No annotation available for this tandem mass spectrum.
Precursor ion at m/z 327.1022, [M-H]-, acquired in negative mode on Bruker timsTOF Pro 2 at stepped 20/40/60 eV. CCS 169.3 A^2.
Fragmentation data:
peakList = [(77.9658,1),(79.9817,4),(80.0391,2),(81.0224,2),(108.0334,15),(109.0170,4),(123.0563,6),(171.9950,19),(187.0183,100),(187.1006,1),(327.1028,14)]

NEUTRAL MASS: 328.1093
FORMULA: C14H20N2O5S
GROUPS: carboxylic acid; methoxy; sulfonamide; pyridine
SMILES: COc1cncc(S(=O)(=O)NC2(CC(=O)O)CCCCC2)c1
NAME: 2-[1-(5-methoxypyridine-3-sulfonamido)cyclohexyl]acetic acid
